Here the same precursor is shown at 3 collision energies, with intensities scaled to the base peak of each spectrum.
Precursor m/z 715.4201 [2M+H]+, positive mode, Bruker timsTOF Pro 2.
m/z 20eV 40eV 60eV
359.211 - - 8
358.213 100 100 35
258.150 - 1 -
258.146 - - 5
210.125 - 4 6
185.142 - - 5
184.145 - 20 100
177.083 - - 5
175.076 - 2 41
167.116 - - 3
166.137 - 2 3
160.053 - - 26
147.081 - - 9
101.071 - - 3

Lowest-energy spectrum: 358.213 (C20H28N3O3+) on top. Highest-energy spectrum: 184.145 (C9H18N3O+) on top.
Interpreted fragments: 358.213 C20H28N3O3+; 184.145 C9H18N3O+; 175.076 C11H11O2+. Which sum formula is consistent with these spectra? C20H27N3O3. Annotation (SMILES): COc1ccccc1C1CC1C(=O)N1CCC(N2CCCNC2=O)CC1.
